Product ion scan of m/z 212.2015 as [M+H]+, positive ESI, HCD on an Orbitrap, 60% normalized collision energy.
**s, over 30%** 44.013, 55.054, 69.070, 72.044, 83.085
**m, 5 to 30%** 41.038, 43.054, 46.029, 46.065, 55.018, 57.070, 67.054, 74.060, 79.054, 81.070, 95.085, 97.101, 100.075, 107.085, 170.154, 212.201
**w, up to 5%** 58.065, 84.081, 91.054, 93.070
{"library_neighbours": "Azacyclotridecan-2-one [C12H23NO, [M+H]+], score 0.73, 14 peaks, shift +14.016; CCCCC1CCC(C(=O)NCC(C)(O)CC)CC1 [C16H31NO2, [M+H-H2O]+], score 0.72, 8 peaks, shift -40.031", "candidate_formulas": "C13H25NO (+2.9 ppm)", "formula": "C13H25NO", "fragments": "83.085 C6H11+, 72.044 C3H6NO+, 69.070 C5H9+, 55.054 C4H7+, 44.013 CH2NO+", "name": "Ethyl menthane carboxamide", "smiles": "CCNC(=O)C1CC(C)CCC1C(C)C"}
